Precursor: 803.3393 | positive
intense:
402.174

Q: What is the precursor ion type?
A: [2M+H]+
Q: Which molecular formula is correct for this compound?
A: C22H27NO4S
Q: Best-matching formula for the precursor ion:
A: C44H55N2O8S2+
Q: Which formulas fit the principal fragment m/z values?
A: 402.174 C22H28NO4S+
Q: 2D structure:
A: COCCS(=O)(=O)c1ccc(C(=O)N2CCCC(C)(c3ccccc3)C2)cc1
Q: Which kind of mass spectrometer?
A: Bruker timsTOF Pro 2
Q: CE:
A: 40 eV
Q: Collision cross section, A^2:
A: 276.7
